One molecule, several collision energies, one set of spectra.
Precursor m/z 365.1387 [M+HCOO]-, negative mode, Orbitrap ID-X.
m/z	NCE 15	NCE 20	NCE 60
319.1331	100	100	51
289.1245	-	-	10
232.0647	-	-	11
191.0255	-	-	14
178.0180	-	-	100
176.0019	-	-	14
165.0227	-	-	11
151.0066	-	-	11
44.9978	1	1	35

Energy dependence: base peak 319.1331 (C16H20ClN4O-) at low CE -> 178.0180 (C8H5ClN3-) at high CE.
1. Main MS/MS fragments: 319.1331 C16H20ClN4O-, 232.0647 C12H11ClN3-, 178.0180 C8H5ClN3-, 176.0019 C8H3ClN3-, 165.0227 C8H6ClN2-
2. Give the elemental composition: C16H21ClN4O
3. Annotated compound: 7-chloro-N-(4-morpholin-4-ylbutyl)quinazolin-4-amine
4. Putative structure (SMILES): Clc1ccc2c(NCCCCN3CCOCC3)ncnc2c1
